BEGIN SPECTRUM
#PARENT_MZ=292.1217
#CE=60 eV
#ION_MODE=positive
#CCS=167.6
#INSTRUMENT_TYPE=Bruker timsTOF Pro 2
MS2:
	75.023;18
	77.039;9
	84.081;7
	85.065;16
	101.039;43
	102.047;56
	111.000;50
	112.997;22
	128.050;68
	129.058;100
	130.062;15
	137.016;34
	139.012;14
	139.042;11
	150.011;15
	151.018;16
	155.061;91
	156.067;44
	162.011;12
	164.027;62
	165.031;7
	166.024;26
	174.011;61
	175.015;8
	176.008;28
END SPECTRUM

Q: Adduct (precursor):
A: [M+H]+
Q: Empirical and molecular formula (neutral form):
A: C15H18ClN3O
Q: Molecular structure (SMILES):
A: Clc1ccc(-c2n[nH]cc2CNCC2CCCO2)cc1
